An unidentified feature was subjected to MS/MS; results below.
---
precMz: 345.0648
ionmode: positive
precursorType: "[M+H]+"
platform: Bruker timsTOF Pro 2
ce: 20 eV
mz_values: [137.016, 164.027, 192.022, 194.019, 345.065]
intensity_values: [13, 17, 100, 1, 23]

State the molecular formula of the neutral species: C17H13ClN2O4. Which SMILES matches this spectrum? COC(=O)c1ccc(=O)n(Cc2coc(-c3cccc(Cl)c3)n2)c1.
